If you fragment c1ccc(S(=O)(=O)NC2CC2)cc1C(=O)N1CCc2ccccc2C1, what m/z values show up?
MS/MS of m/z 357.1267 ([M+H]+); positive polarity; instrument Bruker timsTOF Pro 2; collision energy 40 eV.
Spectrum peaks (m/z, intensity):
Dominant (over 30%) | 105.0336 [C7H5O+] 210.0916 [C14H12NO+] 221.0845 [C15H11NO+] 224.0380 [C10H10NO3S+] 236.1068 [C16H14NO+] 237.1156 [C16H15NO+]
Intermediate (5 to 30%) | 104.0259 [C7H4O+] 115.0551 [C9H7+] 117.0554 117.0709 [C9H9+] 132.0830 160.0761 [C10H10NO+] 191.0865 193.0869 208.1124 [C15H14N+] 235.1007 [C16H13NO+]
Ion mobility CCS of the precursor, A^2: 185.2
